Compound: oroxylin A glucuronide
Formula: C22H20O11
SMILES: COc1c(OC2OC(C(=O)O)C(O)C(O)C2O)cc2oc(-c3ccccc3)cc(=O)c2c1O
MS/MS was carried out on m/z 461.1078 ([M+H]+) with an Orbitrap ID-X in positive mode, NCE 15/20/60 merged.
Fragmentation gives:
w (≤ 5 %): 168.0055	186.0164	461.1075. s (> 30 %): 270.0534	285.0764.
